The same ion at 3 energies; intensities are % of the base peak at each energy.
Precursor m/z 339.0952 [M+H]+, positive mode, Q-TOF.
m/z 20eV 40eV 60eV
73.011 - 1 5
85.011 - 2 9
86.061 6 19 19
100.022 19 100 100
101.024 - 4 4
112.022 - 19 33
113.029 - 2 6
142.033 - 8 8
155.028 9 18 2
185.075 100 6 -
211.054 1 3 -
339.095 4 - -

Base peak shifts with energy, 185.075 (C8H13N2OS+) first, then 100.022 (C4H6NS+) at the top of the ramp.
Fragments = 185.075 C8H13N2OS+, 155.028 C6H7N2OS+, 112.022 C5H6NS+, 100.022 C4H6NS+, 86.061 C4H8NO+
Formula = C14H18N4O2S2
Smiles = Cc1csc(C2COCCN2C(=O)NCCc2cscn2)n1
